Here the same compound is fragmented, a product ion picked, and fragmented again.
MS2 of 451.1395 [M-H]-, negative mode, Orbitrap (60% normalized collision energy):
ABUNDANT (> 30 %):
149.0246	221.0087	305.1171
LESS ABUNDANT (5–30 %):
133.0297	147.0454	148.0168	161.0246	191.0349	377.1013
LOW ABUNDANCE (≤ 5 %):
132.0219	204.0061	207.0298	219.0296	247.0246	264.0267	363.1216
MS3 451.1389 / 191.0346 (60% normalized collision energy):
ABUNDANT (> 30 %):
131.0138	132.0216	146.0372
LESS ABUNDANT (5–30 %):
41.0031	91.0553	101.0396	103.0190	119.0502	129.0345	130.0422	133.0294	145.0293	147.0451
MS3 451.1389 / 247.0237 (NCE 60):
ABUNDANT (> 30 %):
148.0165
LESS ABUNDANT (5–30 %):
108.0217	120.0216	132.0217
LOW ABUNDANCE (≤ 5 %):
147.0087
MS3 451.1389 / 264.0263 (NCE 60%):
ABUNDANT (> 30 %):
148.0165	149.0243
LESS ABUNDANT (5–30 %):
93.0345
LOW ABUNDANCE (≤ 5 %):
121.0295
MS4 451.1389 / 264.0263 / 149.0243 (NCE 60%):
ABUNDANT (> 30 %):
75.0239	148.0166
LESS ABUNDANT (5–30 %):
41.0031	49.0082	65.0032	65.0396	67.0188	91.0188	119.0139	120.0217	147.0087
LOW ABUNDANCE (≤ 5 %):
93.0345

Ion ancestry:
C25H23O8-, minus C15H16O4 gives C10H7O4-
C25H23O8-, minus C13H16O2 gives C12H7O6-
C25H23O8-, minus C13H15O gives C12H8O7-, minus C4H3O4 gives C8H5O3-
formula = C25H24O8
smiles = COC(=O)C1(Cc2ccc3c(c2)C=CC(C)(C)O3)OC(=O)C(OC)=C1c1ccc(O)c(O)c1
